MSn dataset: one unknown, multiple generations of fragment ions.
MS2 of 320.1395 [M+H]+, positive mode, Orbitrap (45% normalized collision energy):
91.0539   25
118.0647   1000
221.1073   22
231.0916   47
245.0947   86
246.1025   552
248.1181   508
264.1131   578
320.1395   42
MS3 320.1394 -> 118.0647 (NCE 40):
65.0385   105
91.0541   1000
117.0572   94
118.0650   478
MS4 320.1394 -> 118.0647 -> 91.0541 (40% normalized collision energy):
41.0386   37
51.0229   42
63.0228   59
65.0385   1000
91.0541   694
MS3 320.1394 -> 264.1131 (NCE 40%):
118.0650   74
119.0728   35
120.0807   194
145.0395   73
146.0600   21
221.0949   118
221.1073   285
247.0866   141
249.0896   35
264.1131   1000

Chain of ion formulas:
C19H18N3O2+ -(C11H10N2O2)-> C8H8N+ -(CHN)-> C7H7+
C19H18N3O2+ -(C3H4O)-> C16H14N3O+
1. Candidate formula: C19H17N3O2
2. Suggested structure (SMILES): CCOC(=O)c1nc(N2CCc3ccccc32)c2ccccc2n1
